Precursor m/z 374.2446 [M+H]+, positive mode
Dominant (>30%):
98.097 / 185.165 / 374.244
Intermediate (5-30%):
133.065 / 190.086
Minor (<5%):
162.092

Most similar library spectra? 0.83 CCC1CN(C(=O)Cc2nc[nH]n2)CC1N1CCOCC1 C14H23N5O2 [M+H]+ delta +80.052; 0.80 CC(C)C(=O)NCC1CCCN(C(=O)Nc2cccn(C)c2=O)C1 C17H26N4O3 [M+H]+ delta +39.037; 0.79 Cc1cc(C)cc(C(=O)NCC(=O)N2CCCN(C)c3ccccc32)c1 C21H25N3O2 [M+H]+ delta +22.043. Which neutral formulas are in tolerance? C21H31N3O3 (+2.1 ppm), C20H36ClNO3 (-2.8 ppm), C16H32ClN7O (+4.4 ppm), C18H35N3O3S (-6.9 ppm), C26H31NO (-8.7 ppm); 29 CHNOPSFCl formulas within 10 ppm. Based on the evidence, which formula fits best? C21H31N3O3. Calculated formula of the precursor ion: C21H32N3O3+. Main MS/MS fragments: 190.086 C11H12NO2+; 185.165 C10H21N2O+; 162.092 C10H12NO+; 133.065 C9H9O+; 98.097 C6H12N+. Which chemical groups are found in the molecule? amide; tertiary amine; benzene ring; piperidine; morpholine. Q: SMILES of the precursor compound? Cc1cc(C)cc(C(=O)NCC(=O)N2CCC(CN3CCOCC3)CC2)c1. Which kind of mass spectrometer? Bruker timsTOF Pro 2. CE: 20 eV. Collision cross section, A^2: 187.9.
